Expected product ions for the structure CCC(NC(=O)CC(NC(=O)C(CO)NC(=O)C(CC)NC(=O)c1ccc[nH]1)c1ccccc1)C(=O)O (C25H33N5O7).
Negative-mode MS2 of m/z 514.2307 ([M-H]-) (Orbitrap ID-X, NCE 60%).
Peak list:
**5–30 %** 41.9984 [CNO-],73.0407 [C2H5N2O-],123.0565 [C6H7N2O-],133.0773 [C8H9N2-],141.0671 [C6H9N2O2-],166.0623 [C7H8N3O2-]
**> 30 %** 66.0349 [C4H4N-],102.0561 [C4H8NO2-],109.0408 [C5H5N2O-],131.0504 [C9H7O-],148.0280 [C7H4N2O2-],149.0721 [C8H9N2O-],158.0937 [C6H12N3O2-],177.0670 [C9H9N2O2-],184.0727 [C7H10N3O3-],188.1079 [C12H14NO-]
